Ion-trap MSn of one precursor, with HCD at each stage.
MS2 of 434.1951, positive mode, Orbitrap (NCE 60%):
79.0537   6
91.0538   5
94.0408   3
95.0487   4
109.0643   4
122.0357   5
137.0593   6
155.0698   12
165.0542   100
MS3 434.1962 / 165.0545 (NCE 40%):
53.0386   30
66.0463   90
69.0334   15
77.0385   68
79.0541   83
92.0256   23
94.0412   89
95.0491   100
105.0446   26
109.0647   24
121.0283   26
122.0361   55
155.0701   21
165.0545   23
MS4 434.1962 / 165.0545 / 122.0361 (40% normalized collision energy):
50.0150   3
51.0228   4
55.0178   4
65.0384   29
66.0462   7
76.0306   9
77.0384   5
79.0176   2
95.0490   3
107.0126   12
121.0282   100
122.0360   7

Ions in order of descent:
C26H28NO5+, minus C17H19NO2 gives C9H9O3+, minus C2H3O gives C7H6O2+
Precursor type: [M+H]+. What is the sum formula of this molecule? C26H27NO5. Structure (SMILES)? COc1ccc(C(=O)N2CCc3cc(OC)c(OC)cc3C2c2ccccc2)cc1OC.
